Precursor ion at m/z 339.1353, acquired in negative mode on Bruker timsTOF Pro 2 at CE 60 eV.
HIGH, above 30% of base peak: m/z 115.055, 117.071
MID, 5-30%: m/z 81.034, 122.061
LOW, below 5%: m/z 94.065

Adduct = [M-H]-
Formula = C19H20N2O4
Smiles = Cc1nc(C2CC2)oc1C(=O)N1CC(C(=O)O)C(c2ccccc2)C1
